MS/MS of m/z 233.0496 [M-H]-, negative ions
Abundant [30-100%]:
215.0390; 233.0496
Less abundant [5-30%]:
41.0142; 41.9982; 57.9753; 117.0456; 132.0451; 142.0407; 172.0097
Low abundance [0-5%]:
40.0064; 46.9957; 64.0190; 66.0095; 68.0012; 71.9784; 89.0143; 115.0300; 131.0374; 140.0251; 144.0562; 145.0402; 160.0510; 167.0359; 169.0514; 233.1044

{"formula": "C10H10N4OS", "precursor_ion": "C10H9N4OS-", "fragments": "215.0390 C10H7N4S-; 167.0359 C9H3N4-; 142.0407 C8H4N3-; 66.0095 C2N3-; 41.9982 CNO-", "diagnostic_ions": "41.9982 = cyanate", "smiles": "CSc1nc(=O)c(-c2ccccc2N)n[nH]1", "instrument": "Orbitrap ID-X, MSn scans merged into one pseudo-MS2", "collision_energy": "merged NCE 20/40/45/60"}
